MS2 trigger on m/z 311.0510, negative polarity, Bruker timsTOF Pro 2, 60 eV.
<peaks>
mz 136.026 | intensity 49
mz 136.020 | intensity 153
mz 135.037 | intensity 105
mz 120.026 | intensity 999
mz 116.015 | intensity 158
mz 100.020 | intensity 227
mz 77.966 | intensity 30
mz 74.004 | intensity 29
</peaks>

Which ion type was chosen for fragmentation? [M-H]-. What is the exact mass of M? 312.0580. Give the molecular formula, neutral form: C13H13FN2O4S. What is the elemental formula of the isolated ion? C13H12FN2O4S-. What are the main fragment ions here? 120.026 C7H3FN-; 100.020 C7H2N-; 77.966 NO2S-. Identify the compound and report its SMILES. c1cc(F)c(C#N)c(S(=O)(=O)N2CCCC2(C)C(=O)O)c1. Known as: (2R)-1-(2-cyano-3-fluorobenzenesulfonyl)-2-methylpyrrolidine-2-carboxylic acid.
